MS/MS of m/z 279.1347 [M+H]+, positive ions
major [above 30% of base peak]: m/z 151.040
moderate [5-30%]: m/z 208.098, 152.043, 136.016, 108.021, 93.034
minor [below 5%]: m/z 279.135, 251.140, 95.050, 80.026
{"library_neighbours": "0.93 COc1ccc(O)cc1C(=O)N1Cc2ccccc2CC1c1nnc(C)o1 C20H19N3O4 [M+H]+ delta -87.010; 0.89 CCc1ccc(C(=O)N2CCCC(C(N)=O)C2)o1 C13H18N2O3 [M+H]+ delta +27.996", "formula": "C14H18N2O4", "fragments": "208.098 C11H14NO3+; 151.040 C8H7O3+; 108.021 C6H4O2+", "groups": "amide; lactam; phenol; methoxy; benzene ring", "smiles": "COc1ccc(O)cc1C(=O)N1CCCNC(=O)C1C", "instrument": "Bruker timsTOF Pro 2", "collision_energy": "20/40/60 eV combined", "ccs": "161.3"}
